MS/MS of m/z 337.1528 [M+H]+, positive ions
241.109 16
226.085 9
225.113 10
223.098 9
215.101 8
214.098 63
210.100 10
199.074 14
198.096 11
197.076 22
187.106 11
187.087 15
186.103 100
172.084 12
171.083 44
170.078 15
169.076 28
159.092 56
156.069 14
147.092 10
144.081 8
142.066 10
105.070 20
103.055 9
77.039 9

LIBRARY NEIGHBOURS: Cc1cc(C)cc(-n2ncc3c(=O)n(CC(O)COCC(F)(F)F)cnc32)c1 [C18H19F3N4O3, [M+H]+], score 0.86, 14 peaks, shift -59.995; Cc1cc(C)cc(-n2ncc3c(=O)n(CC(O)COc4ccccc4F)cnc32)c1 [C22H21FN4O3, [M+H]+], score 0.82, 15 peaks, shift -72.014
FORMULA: C16H16N8O
PRECURSOR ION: C16H17N8O+
SMILES: n1(-c2cc(C)cc(C)c2)ncc2c(=O)n(Cc3nnn(C)n3)cnc21
NAME: 1-(3,5-dimethylphenyl)-5-[(2-methyl-2H-1,2,3,4-tetrazol-5-yl)methyl]-1H,4H,5H-pyrazolo[3,4-d]pyrimidin-4-one
INSTRUMENT: Bruker timsTOF Pro 2
COLLISION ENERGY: 60 eV
CCS: 185.9
